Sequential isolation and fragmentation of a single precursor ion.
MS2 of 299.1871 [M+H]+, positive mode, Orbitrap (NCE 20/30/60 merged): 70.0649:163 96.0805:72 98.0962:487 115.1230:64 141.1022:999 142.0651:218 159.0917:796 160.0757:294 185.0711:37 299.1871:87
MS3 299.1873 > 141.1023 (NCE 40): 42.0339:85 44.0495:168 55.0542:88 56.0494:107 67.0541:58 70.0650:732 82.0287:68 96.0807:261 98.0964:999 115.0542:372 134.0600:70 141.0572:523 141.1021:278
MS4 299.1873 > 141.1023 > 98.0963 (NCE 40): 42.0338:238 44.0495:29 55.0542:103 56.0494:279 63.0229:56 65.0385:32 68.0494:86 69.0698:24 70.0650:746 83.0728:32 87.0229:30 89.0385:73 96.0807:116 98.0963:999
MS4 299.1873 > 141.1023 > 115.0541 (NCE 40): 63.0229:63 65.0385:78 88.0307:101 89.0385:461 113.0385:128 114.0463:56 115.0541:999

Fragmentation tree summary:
C17H23N4O+ -(C10H10N2)-> C7H13N2O+ -(CHNO)-> C6H12N+
1. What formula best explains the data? C17H22N4O
2. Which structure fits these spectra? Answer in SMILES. CN1CCCC1CNC(=O)NCc1cccc2cccnc12
